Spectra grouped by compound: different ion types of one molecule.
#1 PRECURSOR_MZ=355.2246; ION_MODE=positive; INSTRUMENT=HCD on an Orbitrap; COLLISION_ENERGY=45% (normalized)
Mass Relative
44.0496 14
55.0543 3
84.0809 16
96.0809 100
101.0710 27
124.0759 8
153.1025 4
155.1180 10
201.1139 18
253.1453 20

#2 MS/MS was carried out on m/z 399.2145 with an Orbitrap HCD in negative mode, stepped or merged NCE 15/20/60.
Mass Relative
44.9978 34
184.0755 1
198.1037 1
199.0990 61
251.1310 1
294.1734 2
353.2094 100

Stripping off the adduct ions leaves 354.2173 from 355.2246 as [M+H]+; 354.2163 from 399.2145 as [M+HCOO]-.
Suggest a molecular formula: C19H26N6O. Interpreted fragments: from the [M+H]+ precursor, 253.1453 C15H17N4+; 201.1139 C11H13N4+; 101.0710 C4H9N2O+; 96.0809 C6H10N+; 84.0809 C5H10N+. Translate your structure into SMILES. CCc1cc(NC2CCN(CC(=O)NC)CC2)nc(-c2ccncc2)n1.
